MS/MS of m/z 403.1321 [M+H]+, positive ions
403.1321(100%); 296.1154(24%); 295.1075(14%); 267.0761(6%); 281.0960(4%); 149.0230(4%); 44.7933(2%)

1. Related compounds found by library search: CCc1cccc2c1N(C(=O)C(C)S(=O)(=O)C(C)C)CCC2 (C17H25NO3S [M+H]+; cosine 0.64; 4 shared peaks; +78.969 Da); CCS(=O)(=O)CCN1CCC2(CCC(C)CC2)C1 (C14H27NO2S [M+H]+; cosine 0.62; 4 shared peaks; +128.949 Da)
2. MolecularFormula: C20H22N2O5S
3. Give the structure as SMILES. CCCS(=O)(=O)N1CCCc2ccc(NC(=O)c3ccc4c(c3)OCO4)cc21
4. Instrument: Orbitrap ID-X
5. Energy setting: 20% (normalized)
